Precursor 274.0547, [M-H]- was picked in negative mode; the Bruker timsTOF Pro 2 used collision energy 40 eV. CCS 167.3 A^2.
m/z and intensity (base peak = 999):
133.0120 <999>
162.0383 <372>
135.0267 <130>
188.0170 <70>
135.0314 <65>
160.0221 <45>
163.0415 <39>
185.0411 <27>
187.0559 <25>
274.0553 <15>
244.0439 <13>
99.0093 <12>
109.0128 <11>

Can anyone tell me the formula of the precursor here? C14H12NO3S-. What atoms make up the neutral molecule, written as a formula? C14H13NO3S. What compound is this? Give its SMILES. O=C(O)C1CC(=O)N(Cc2csc3ccccc23)C1.
